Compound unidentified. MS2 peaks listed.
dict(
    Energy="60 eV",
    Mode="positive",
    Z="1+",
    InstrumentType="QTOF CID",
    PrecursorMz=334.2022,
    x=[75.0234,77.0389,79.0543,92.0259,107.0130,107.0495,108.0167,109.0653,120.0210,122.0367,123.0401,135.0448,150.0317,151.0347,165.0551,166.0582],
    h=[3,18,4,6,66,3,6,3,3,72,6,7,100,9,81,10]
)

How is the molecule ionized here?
[M+H]+
From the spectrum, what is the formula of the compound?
C19H27NO4
Which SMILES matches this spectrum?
COc1cccc(OC)c1C(=O)N1CCCC1C1CCCCC1O
